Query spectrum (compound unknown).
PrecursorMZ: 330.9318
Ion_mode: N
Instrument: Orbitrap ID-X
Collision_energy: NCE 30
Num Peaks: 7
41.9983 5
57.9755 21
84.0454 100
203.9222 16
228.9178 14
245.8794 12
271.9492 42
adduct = [M-H]-
neutral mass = 331.9386
precursor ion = C11H9BrClN2OS-
fragments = 203.9222 C6H4BrClN-, 84.0454 C4H6NO-, 57.9755 CNS-
diagnostic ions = 41.9983 = cyanate
formula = C11H10BrClN2OS
rdbe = 7
groups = amide; aniline nitrogen; benzene ring; aryl chloride; aryl bromide
smiles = O=C(NC(=S)Nc1ccc(Br)c(Cl)c1)C1CC1
name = N-[(4-bromo-3-chlorophenyl)carbamothioyl]cyclopropanecarboxamide
